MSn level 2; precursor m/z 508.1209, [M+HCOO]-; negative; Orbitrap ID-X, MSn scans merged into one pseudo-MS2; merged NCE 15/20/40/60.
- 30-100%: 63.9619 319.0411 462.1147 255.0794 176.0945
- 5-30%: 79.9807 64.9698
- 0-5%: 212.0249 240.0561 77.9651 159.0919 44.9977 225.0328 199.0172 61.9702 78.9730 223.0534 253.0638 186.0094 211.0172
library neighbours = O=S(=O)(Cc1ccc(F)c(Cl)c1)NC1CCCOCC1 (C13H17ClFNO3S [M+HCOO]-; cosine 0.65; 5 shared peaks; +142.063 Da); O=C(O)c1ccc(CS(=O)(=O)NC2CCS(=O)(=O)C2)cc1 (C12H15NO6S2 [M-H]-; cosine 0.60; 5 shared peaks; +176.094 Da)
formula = C21H25N3O5S2
fragments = 462.1147 C21H24N3O5S2-, 79.9807 H2NO2S-, 77.9651 NO2S-, 64.9698 HO2S-, 63.9619 O2S-
smiles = COc1ccc(N2CCCCS2(=O)=O)cc1S(=O)(=O)NCCc1c[nH]c2ccccc12
